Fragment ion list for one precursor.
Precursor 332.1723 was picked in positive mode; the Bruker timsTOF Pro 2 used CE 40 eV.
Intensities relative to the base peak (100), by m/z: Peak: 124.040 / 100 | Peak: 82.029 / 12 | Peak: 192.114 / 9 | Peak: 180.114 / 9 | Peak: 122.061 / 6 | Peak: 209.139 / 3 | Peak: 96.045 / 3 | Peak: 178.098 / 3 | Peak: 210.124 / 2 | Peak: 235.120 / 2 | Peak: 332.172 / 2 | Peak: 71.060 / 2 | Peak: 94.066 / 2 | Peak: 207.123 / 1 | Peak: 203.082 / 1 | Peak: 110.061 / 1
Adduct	[M+H]+
Formula	C16H21N5O3
Smiles	Cc1nc(C(=O)N2CCC(c3cc(O)nc(N(C)C)n3)C2)c(C)o1
